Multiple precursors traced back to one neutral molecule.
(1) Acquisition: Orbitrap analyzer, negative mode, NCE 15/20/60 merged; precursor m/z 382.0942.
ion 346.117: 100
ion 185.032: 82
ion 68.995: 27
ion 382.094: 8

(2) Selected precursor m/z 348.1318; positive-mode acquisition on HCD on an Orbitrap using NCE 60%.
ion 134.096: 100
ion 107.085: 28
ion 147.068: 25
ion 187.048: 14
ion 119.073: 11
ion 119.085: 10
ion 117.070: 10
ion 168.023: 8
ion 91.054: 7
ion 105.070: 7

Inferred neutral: 347.1248 from 382.0942 as [M+Cl]-; 347.1245 from 348.1318 as [M+H]+
{"formula": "C18H16F3N3O", "fragments": "from the [M+Cl]- precursor, 346.117 C18H15F3N3O-, 185.032 C8H4F3N2-, 68.995 CF3-", "smiles": "c12ccccc1n(CC(=O)Nc1cc(C)cc(C)c1)c(C(F)(F)F)n2"}
